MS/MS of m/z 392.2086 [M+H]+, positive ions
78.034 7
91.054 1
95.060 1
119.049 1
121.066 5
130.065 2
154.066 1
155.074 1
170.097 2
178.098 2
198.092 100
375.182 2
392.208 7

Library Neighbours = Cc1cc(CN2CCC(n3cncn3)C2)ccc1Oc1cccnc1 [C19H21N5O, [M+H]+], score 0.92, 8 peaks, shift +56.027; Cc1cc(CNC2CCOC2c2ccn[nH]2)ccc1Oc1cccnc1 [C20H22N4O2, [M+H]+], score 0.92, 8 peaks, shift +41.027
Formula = C22H25N5O2
Smiles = Cc1cc(CNC2CCC(=O)NC2c2cnn(C)c2)ccc1Oc1cccnc1
Instrument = Bruker timsTOF Pro 2
Collision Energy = 20/40/60 eV combined
Ccs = 190.1
